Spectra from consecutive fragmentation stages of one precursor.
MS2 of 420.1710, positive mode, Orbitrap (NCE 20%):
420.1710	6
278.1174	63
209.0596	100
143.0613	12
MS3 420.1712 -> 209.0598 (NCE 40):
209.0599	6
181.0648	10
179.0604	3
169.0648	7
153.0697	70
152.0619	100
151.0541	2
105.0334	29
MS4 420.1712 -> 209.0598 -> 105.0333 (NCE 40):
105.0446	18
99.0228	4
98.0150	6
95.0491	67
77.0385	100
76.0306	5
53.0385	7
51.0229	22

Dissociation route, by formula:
C24H23FN3O3+ -(C10H14FN3O)-> C14H9O2+ -(C7H4O)-> C7H5O+
Note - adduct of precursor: [M+H]+. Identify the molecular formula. C24H22FN3O3. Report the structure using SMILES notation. CCc1ncnc(OC2CCN(C(=O)c3ccccc3C(=O)c3ccccc3)C2)c1F.
